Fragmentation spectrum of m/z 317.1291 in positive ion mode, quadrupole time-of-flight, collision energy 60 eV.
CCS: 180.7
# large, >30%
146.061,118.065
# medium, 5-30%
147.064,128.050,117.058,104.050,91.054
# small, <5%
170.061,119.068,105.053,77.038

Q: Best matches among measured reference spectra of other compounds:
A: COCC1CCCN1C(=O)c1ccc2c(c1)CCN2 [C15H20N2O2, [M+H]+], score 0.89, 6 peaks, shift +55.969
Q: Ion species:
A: [M+H]+
Q: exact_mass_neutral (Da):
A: 316.1212
Q: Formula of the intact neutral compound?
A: C20H16N2O2
Q: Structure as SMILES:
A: c1(COc2ccc3ncccc3c2)nc(-c2ccccc2)oc1C
Q: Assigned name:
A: 6-[(5-methyl-2-phenyl-1,3-oxazol-4-yl)methoxy]quinoline
